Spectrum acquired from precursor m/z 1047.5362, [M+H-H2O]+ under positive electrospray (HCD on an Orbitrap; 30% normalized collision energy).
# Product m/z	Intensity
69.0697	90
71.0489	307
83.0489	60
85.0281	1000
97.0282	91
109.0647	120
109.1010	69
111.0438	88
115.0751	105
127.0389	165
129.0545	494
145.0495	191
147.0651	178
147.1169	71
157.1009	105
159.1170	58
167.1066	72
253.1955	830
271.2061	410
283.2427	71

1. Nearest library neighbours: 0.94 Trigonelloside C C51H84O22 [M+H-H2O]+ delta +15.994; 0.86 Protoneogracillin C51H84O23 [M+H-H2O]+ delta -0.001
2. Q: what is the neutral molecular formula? C51H84O23
3. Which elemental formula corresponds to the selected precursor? C51H83O22+
4. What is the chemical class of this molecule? Steroidal glycosides
5. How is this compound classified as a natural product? Terpenoids > Steroids > Furostane steroids
6. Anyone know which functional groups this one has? alcohol; glycoside; steroid-type tetracycle
7. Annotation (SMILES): CC(CCC1(O)OC2CC3C4CC=C5CC(OC6OC(CO)C(OC7OC(CO)C(O)C(O)C7O)C(O)C6OC6OC(C)C(O)C(O)C6O)CCC5(C)C4CCC3(C)C2C1C)COC1OC(CO)C(O)C(O)C1O
8. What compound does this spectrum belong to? Protodeltonin
